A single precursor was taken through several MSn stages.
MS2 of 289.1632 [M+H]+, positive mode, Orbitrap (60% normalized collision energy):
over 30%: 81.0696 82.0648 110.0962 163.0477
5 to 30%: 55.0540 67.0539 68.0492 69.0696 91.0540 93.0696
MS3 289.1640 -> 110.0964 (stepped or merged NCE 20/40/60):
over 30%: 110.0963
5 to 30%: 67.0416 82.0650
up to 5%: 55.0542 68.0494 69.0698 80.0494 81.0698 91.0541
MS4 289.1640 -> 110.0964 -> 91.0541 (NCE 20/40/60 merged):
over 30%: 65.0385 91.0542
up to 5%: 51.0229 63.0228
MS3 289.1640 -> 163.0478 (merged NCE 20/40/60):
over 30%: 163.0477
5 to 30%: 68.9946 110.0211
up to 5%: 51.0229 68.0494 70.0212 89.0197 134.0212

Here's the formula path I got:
C13H20F3N4+ -(C6H8F3N3)-> C7H12N+ -(H5N)-> C7H7+
C13H20F3N4+ -(C7H14N2)-> C6H6F3N2+
Question: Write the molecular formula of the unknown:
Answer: C13H19F3N4
Question: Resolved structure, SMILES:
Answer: Cn1nc(C(F)(F)F)cc1CNC1CCNC12CCC2
